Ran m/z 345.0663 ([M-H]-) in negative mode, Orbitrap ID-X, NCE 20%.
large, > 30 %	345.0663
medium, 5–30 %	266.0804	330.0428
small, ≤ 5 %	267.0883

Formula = C15H14N4O4S
Fragments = 330.0428 C14H10N4O4S-, 267.0883 C14H11N4O2-, 266.0804 C14H10N4O2-
Smiles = c12ncc(NC(=O)c3cccc(NS(C)(=O)=O)c3)cc1c(C)no2
